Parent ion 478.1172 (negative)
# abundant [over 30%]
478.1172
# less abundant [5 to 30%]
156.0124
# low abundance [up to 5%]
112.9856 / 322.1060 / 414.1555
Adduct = [M-H]-
Candidate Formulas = C17H26ClN5O7S (+0.7 ppm), C25H28Cl2FNOS (-1.7 ppm), C23H21N5O5S (-3.9 ppm), C26H25NO4S2 (+4.1 ppm); 178 CHNOPSFCl formulas within 5 ppm
Formula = C23H21N5O5S
Class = Organoheterocyclic compounds > Diazines > Pyrimidines and pyrimidine derivatives
Name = Avosentan
Smiles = COc1ccccc1Oc1c(NS(=O)(=O)c2ccc(C)cn2)nc(-c2ccncc2)nc1OC
Instrument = Orbitrap ID-X
Collision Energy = 20% (normalized)
